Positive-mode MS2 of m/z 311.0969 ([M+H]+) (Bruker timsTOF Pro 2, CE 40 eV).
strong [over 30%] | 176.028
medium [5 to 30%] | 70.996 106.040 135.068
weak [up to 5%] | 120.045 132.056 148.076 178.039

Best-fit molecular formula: C16H14N4OS
SMILES: c1cnc(-c2nc(CN3CCOc4ccccc43)cs2)nc1
